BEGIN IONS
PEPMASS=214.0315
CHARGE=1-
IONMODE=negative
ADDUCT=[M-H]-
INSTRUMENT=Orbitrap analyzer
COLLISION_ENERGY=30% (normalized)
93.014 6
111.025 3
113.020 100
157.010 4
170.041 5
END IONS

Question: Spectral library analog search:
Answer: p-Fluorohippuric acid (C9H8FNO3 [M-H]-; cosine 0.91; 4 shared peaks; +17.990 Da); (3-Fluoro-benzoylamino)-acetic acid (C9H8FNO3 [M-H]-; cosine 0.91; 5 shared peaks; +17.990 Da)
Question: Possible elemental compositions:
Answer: C4H8ClF2N5O (+1.1 ppm), C6H12Cl2FN3 (-2.1 ppm), C12H6FNO2 (+2.4 ppm), C9H7F2NO3 (-2.9 ppm); 8 CHNOPSFCl formulas within 5 ppm
Question: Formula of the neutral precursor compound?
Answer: C9H7F2NO3
Question: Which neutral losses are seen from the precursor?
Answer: CO2 (carbon dioxide) to 170.041
Question: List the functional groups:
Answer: carboxylic acid, amide, benzene ring, aryl fluoride
Question: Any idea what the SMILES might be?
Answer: O=C(O)CNC(=O)c1cc(F)cc(F)c1
